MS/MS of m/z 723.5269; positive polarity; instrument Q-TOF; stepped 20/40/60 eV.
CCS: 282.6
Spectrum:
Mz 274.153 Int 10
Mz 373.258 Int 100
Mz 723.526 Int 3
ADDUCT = [2M+Na]+
FORMULA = C19H34N4O2
GROUPS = urea, piperidine
NAME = N-{1-cyclopropyl-2-[(4-methylpiperidine-1-carbonyl)amino]ethyl}-4-methylpiperidine-1-carboxamide
SMILES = CC1CCN(C(=O)NCC(NC(=O)N2CCC(C)CC2)C2CC2)CC1
